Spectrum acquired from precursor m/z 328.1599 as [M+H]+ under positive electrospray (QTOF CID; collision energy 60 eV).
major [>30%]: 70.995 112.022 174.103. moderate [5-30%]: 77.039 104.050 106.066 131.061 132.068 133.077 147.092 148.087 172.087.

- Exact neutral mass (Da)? 327.1518
- Formulas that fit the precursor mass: C17H21N5S (+2.6 ppm), C19H19F2N3 (-6.4 ppm), C15H31Cl2NS (-8.6 ppm); 35 CHNOPSFCl formulas within 10 ppm
- Neutral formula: C17H21N5S
- Which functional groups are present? tertiary amine, nitrile, pyridine, piperazine, thiazole
- What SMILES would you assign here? Cc1cc(C)c(C#N)c(N2CCN(Cc3csc(C)n3)CC2)n1
